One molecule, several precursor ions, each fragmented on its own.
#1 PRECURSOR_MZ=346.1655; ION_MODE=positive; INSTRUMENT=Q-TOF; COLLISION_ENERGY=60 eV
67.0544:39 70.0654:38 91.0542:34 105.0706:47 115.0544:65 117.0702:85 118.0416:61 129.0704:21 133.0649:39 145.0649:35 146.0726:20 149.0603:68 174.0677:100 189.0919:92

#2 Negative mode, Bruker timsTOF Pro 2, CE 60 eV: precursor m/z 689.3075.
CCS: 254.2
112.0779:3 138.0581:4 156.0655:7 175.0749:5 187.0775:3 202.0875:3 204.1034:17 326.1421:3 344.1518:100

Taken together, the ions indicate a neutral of 345.1582 from 346.1655 as [M+H]+, 345.1574 from 689.3075 as [2M-H]-.
FORMULA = C19H23NO5
FRAGMENTS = from the [2M-H]- precursor, 344.1518 C19H22NO5-; 326.1421 C19H20NO4-; 204.1034 C12H14NO2-; 202.0875 C12H12NO2-; 138.0581 C7H8NO2-
SMILES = O=C(O)C1CCC(C(=O)N2CCCC2c2cccc3c2OCCO3)C1
NAME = rac-(1R,3S)-3-[2-(2,3-dihydro-1,4-benzodioxin-5-yl)pyrrolidine-1-carbonyl]cyclopentane-1-carboxylic acid
